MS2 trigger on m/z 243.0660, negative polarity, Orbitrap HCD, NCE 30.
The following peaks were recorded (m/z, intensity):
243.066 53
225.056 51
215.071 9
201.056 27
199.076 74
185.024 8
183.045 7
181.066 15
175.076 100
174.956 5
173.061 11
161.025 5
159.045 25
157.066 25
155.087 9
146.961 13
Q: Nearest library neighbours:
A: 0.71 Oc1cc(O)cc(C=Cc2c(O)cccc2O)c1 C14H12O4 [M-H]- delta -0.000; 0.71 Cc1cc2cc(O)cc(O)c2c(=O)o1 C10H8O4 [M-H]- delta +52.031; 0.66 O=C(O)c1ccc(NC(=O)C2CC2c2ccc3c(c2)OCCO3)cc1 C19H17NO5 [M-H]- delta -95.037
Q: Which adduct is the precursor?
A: [M-H]-
Q: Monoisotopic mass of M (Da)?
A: 244.0736
Q: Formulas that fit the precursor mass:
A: C14H12O4 (-1.2 ppm), C6H16N2O6S (+1.5 ppm), C6H14ClFN4O3 (-2.3 ppm), C8H13N4O3P (+3.1 ppm), C9H15F3O2S (-5.0 ppm); 11 CHNOPSFCl formulas within 5 ppm
Q: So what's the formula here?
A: C14H12O4
Q: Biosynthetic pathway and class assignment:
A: Shikimates and Phenylpropanoids / Stilbenoids
Q: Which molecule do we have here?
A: Oxyresveratrol
Q: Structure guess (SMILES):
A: Oc1cc(O)cc(C=Cc2ccc(O)cc2O)c1
Q: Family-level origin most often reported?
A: Moraceae
